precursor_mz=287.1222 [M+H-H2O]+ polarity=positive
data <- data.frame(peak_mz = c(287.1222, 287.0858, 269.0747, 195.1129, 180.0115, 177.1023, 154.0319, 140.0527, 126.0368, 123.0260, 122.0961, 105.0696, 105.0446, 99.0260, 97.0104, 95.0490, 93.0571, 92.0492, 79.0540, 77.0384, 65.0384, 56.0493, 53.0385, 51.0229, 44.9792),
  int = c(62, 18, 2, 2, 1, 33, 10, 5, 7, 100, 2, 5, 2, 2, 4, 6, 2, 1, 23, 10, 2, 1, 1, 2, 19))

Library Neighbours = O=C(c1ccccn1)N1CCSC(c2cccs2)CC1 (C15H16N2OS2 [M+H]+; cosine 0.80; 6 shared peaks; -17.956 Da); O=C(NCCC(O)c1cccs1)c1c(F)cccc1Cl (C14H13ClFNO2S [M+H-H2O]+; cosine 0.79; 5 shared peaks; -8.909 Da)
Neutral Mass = 304.1245
Formula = C16H20N2O2S
Fragments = 177.1023 C10H13N2O+; 123.0260 C7H7S+; 79.0540 C6H7+
Groups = alcohol, urea, benzene ring, thiophene
Smiles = c1ccccc1CCNC(=O)NCCC(O)c1ccsc1
Instrument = Orbitrap ID-X, MSn scans merged into one pseudo-MS2
Collision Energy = merged NCE 15/20/40/60
